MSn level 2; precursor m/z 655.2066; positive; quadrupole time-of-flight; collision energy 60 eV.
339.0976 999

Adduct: [2M+Na]+
Neutral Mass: 316.1084
Formula: C14H13FN6O2
Fragments: 339.0976 C14H13FN6NaO2+
